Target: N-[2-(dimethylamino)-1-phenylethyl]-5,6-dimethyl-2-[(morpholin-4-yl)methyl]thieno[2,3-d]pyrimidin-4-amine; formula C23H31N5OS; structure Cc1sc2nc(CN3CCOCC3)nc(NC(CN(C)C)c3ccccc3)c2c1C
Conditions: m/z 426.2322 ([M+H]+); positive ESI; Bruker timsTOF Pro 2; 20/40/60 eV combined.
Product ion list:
strong (>30%): 148.113 [C10H14N+] 426.233 [C23H32N5OS+] 381.175 [C21H25N4OS+] 133.089 [C9H11N+]
medium (5-30%): 282.106 [C16H16N3S+] 100.076 [C5H10NO+] 294.106 [C17H16N3S+] 105.070 [C8H9+]
Ion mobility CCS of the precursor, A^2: 203.9
